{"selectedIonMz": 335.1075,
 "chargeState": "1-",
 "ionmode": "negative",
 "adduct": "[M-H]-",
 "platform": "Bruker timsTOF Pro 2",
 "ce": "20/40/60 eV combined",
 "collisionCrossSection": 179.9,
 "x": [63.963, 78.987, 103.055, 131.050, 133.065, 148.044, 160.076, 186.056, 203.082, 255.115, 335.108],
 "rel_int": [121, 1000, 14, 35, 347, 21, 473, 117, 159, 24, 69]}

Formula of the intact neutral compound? C16H20N2O4S. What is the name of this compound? 3-methanesulfonyl-N-[(3-methyl-1-benzofuran-2-yl)methyl]pyrrolidine-1-carboxamide. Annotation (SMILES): Cc1c(CNC(=O)N2CCC(S(C)(=O)=O)C2)oc2ccccc12.
